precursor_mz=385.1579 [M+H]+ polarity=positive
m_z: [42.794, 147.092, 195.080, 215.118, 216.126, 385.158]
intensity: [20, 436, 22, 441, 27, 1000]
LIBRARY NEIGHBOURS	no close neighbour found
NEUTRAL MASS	384.1508
CANDIDATE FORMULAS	C19H26F2N2S2 (+0.2 ppm), C21H24N2O3S (-0.4 ppm), C14H30ClN4O2PS (-2.4 ppm), C13H23ClF2N6O3 (+4.7 ppm), C8H21ClF4N10O (-4.7 ppm); 55 CHNOPSFCl formulas within 5 ppm
FORMULA	C21H24N2O3S
SMILES	Cc1ccc(S(=O)(=O)Nc2ccc3c(c2)CCCN3C(=O)C2CC2)cc1C
INSTRUMENT	Orbitrap ID-X
COLLISION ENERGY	20% (normalized)
